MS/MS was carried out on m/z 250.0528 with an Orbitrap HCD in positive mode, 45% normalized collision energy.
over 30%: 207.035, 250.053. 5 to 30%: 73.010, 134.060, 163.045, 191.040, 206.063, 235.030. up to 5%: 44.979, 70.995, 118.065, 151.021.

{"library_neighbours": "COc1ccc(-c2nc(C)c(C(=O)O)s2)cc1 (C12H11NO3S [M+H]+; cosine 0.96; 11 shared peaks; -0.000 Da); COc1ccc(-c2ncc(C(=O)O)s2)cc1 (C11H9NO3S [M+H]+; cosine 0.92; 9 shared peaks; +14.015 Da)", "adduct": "[M+H]+", "candidate_formulas": "C12H11NO3S (-1.8 ppm), C6H14Cl2FN3O2 (+3.3 ppm), C5H14ClFN3O3P (+4.0 ppm); 11 CHNOPSFCl formulas within 5 ppm", "formula": "C12H11NO3S", "precursor_ion": "C12H12NO3S+", "fragments": "235.030 C11H9NO3S+; 207.035 C10H9NO2S+; 163.045 C9H9NS+", "neutral_losses": "CH3 (a methyl radical) to 235.030", "groups": "carboxylic acid; methoxy; benzene ring; thiazole", "smiles": "c1(-c2nc(C)c(C(=O)O)s2)cccc(OC)c1"}
